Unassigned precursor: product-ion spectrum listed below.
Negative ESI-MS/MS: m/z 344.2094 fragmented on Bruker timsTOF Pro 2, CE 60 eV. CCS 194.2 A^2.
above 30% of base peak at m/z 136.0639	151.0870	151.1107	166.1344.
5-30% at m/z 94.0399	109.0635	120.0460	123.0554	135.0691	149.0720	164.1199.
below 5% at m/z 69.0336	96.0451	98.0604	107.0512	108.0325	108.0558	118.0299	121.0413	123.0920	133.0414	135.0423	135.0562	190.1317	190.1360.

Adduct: [M-H]-. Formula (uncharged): C18H27N5O2. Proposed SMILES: CCc1n[nH]c(=O)c(C(=O)Nc2cc(CC(C)(C)C)nn2C)c1CC.
